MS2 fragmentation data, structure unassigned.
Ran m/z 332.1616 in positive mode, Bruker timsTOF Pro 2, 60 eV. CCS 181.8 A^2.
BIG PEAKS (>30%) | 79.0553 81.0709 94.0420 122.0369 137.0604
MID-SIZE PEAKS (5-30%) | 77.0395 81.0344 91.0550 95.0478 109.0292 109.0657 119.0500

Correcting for [M+H]+, the parent compound comes out at 332.1616 - 1.0073 = 331.1543 Da.
Elemental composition C17H21N3O4 (+3.4 ppm, RDBE 9), picked from 44 formulas within 10 ppm.
Breaking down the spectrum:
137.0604 C8H9O2+, loss of C9H13N3O2
91.0550 C7H7+, loss of C10H15N3O4
81.0709 C6H9+, loss of C11H13N3O4
79.0553 C6H7+, loss of C11H15N3O4
77.0395 C6H5+, loss of C11H17N3O4
Give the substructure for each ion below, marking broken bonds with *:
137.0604 *C(=O)c1ccoc1C(C)C
Formula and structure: C17H21N3O4; CC(C)c1occc1C(=O)N1CCC(n2cc(C(=O)O)cn2)CC1
